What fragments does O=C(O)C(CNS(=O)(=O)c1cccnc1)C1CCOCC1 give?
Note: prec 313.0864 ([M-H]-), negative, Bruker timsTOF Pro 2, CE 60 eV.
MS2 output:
> 30 %: [93.047, 157.008 [C5H5N2O2S-]]
5–30 %: [77.965 [NO2S-], 78.973 [HNO2S-], 79.981 [H2NO2S-], 94.030 [C5H4NO-]]
Collision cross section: 169.1
